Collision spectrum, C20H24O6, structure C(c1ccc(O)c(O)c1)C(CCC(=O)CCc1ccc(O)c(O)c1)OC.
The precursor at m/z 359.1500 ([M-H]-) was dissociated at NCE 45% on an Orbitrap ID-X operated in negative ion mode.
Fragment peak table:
#1 '83.050','1.000' [C5H7O-]
#2 '121.029','0.729' [C7H5O2-]
#3 '109.029','0.386' [C6H5O2-]
#4 '205.086','0.300' [C12H13O3-]
#5 '237.112','0.118' [C13H17O4-]
#6 '147.045','0.100' [C9H7O2-]
#7 '95.050','0.036' [C6H7O-]
#8 '135.045','0.021' [C8H7O2-]
#9 '57.034','0.021' [C3H5O-]
